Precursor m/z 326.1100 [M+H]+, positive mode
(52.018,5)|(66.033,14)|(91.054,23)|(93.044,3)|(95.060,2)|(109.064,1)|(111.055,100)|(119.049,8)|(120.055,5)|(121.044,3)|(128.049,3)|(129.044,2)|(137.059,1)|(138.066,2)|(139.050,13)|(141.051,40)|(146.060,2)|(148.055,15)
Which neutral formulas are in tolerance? C12H18ClF6N (-1.5 ppm), C15H14F3N3O2 (-3.3 ppm), C13H13F6N3 (+4.2 ppm), C16H18F2NO2P (-4.9 ppm); 31 CHNOPSFCl formulas within 5 ppm
Candidate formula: C15H14F3N3O2
Any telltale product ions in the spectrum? 91.054 = benzyl/tropylium
Functional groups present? amide; alcohol; benzene ring; trifluoromethyl
2D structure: Cc1cnc(C(=O)NC(CO)c2ccccc2C(F)(F)F)cn1
MS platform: Orbitrap ID-X
CE: NCE 60
